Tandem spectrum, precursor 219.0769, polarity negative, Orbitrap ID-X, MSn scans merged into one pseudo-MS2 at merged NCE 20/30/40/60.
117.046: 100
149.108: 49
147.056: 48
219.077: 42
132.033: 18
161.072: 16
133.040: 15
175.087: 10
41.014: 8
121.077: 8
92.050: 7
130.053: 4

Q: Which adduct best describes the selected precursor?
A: [M-H]-
Q: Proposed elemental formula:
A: C11H12N2O3
Q: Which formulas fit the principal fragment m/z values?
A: 147.056 C8H7N2O-, 132.033 C7H4N2O-, 117.046 C7H5N2-
Q: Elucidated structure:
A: CCn1c(=O)n(CC(=O)O)c2ccccc21
